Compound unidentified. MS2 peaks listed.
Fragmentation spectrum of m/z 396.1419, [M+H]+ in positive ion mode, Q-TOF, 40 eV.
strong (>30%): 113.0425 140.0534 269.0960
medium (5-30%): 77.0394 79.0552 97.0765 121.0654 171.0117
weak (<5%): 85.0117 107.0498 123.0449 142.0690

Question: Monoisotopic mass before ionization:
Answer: 395.1337
Question: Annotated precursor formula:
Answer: C18H26N3O3S2+
Question: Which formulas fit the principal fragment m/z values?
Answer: 269.0960 C12H17N2O3S+, 171.0117 C7H7O3S+, 140.0534 C7H10NS+, 97.0765 C5H9N2+, 79.0552 C6H7+, 77.0394 C6H5+
Question: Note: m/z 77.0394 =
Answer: C6H5+
Question: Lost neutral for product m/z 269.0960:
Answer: C6H9NS
Question: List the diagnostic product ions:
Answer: 77.0394 = phenyl
Question: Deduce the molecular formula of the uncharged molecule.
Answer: C18H25N3O3S2
Question: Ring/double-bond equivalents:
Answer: 8
Question: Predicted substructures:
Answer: methoxy, tertiary amine, sulfonamide, benzene ring, piperazine, thiazole
Question: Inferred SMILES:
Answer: COc1ccc(S(=O)(=O)N2CCN(Cc3ncc(C(C)C)s3)CC2)cc1
